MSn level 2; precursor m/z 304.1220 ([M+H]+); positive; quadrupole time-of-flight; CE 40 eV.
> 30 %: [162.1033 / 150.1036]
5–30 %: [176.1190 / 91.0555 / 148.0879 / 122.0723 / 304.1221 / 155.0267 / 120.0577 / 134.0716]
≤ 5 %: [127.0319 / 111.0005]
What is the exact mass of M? 303.1138
Formula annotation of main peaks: 176.1190 C10H14N3+, 162.1033 C9H12N3+, 91.0555 C7H7+
What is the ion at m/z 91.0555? C7H7+
Fragment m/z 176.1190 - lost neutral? C6H5ClO
What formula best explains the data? C16H18ClN3O
How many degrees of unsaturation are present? 9
Which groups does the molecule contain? benzene ring; aryl chloride
Structure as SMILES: Clc1cccc(OCCn2nc(C3CC3)nc2C2CC2)c1
